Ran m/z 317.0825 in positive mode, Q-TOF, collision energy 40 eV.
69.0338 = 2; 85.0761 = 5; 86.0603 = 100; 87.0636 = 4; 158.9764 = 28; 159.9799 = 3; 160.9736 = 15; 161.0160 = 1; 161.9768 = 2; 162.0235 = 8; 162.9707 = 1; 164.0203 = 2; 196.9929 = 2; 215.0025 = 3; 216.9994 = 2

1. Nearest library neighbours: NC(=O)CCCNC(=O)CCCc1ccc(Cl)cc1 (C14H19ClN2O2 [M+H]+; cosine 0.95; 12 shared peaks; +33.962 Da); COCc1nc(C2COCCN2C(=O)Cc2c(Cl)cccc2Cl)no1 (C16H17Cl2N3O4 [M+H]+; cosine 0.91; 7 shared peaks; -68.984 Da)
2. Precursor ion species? [M+H]+
3. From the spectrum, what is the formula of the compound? C14H18Cl2N2O2
4. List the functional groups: amide; benzene ring; aryl chloride
5. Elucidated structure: NC(=O)CCCNC(=O)CCCc1ccc(Cl)c(Cl)c1
6. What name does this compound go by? 4-[4-(3,4-dichlorophenyl)butanamido]butanamide
